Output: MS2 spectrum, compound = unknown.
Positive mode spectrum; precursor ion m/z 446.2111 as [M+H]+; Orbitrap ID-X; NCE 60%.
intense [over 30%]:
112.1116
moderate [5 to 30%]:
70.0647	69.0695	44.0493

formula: C23H31N3O4S
smiles: COC(=O)c1sc2nc(C)c3c(c2c1NC(=O)CN1CCC(C)CC1)CC(C)(C)OC3
